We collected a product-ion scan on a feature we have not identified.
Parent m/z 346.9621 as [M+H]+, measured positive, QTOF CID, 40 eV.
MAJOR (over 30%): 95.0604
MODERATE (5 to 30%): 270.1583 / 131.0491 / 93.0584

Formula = C12H12BrClN2OS
Smiles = Cn1nccc1CS(=O)Cc1cc(Br)ccc1Cl
